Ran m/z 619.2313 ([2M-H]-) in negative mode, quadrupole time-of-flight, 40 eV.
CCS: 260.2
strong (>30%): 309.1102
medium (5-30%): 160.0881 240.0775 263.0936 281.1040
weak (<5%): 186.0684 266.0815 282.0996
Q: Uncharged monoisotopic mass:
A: 310.1178
Q: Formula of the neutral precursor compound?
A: C15H14N6O2
Q: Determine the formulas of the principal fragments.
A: 309.1102 C15H13N6O2-
Q: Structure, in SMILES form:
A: Cc1ccc(NC(=O)c2cccnc2O)cc1-n1nnnc1C
Q: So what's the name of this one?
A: 2-hydroxy-N-[4-methyl-3-(5-methyl-1H-1,2,3,4-tetrazol-1-yl)phenyl]pyridine-3-carboxamide
